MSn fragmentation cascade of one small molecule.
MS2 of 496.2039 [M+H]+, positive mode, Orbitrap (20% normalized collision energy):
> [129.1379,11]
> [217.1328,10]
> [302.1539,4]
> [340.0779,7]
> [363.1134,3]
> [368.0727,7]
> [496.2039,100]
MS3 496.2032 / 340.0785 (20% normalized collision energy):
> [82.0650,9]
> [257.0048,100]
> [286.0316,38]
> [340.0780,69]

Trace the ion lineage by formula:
C22H34N5O4S2+, minus C8H16N2O gives C14H18N3O3S2+
Identify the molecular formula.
C22H33N5O4S2
2D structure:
CCCN1CCN(C(=O)C2CCN(S(=O)(=O)c3cc(-c4noc(CC)n4)sc3C)CC2)CC1
